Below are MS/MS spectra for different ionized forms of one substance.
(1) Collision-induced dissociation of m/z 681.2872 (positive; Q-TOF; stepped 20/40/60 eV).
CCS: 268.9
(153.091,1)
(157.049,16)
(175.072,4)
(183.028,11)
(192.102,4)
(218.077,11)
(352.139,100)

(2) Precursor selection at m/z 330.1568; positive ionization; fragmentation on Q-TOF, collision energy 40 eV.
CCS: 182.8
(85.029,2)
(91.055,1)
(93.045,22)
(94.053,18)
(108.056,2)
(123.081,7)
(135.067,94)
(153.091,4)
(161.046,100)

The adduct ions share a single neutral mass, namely 329.1490 from 681.2872 as [2M+Na]+, 329.1495 from 330.1568 as [M+H]+.
Which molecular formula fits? C16H19N5O3. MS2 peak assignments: from the [2M+Na]+ precursor, 352.139 C16H19N5NaO3+, 157.049 C6H6N4Na+. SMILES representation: C(C)c1ccc(C(COC)NC(=O)Nc2nnc3ccccn23)o1.
